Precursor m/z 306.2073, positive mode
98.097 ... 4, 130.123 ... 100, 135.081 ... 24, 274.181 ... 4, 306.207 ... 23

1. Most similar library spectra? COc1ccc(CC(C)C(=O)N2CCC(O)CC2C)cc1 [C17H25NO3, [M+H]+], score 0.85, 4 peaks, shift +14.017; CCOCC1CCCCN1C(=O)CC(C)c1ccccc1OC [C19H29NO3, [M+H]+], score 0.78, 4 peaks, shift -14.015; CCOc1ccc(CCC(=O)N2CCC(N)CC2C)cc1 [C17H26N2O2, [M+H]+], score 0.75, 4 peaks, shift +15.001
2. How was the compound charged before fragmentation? [M+H]+
3. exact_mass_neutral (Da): 305.1991
4. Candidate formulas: C18H27NO3 (+3.0 ppm), C16H24FN5 (-5.1 ppm), C13H28ClN5O (+5.8 ppm), C13H25F2N5O (-8.8 ppm); 10 CHNOPSFCl formulas within 10 ppm
5. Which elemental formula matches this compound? C18H27NO3
6. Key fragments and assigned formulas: 274.181 C17H24NO2+, 135.081 C9H11O+, 130.123 C7H16NO+, 98.097 C6H12N+
7. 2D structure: COCC1CCCCN1C(=O)CC(C)c1ccccc1OC
8. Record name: 1-[2-(methoxymethyl)piperidin-1-yl]-3-(2-methoxyphenyl)butan-1-one
9. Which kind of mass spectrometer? Bruker timsTOF Pro 2
10. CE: 20 eV
11. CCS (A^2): 171.5
